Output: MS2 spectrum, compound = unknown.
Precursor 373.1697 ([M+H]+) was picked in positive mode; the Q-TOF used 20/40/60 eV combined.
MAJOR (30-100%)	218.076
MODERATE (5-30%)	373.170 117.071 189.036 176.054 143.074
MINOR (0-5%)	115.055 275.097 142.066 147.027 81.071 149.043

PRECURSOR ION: C19H25N4O2S+
FORMULA: C19H24N4O2S
RDBE: 10
NAME: 4-methyl-N-({[5-(1-phenylcyclopropyl)-1,3,4-thiadiazol-2-yl]carbamoyl}methyl)pentanamide
SMILES: CC(C)CCC(=O)NCC(=O)Nc1nnc(C2(c3ccccc3)CC2)s1
